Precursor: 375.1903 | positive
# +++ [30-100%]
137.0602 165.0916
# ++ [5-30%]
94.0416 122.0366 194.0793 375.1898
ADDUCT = [M+H]+
CANDIDATE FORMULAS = C17H30ClF3O3 (-1.4 ppm), C20H29ClF2O2 (+1.6 ppm), C18H25F3N2O3 (+3.5 ppm), C19H31ClO5 (-8.0 ppm), C14H28F2N2O7 (-9.2 ppm); 75 CHNOPSFCl formulas within 10 ppm
FORMULA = C18H25F3N2O3
SMILES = CCOc1ccc(CNC(=O)C2CCN(CC(F)(F)F)CC2)cc1OC
INSTRUMENT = Bruker timsTOF Pro 2
COLLISION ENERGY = stepped 20/40/60 eV
CCS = 190.9
